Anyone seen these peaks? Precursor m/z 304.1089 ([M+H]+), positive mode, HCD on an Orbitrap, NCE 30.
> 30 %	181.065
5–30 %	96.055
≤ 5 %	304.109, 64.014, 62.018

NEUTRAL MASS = 303.1008
PRECURSOR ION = C18H14N3O2+
FRAGMENTS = 181.065 C13H9O+; 96.055 C4H6N3+
FORMULA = C18H13N3O2
RDBE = 14
GROUPS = amide; benzene ring; pyrimidine
SMILES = O=C(Nc1ncccn1)C1c2ccccc2Oc2ccccc21
